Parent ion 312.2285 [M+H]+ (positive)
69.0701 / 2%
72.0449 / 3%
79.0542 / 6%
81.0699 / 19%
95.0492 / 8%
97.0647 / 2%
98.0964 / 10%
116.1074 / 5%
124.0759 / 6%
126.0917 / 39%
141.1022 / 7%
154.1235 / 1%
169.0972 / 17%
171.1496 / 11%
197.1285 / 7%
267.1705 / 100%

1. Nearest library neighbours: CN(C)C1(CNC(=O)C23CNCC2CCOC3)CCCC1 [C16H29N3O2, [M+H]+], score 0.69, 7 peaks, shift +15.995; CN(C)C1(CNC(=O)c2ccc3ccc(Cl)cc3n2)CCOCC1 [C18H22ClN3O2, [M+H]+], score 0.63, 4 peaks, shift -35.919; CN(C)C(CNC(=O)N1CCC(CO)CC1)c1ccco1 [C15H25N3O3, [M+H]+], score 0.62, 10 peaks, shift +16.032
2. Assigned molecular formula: C16H29N3O3
3. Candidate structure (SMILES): CN(C)C(=O)C1(CNC(=O)NC2(CO)CCCC2)CCCC1
4. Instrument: Bruker timsTOF Pro 2
5. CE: stepped 20/40/60 eV
6. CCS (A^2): 175.7
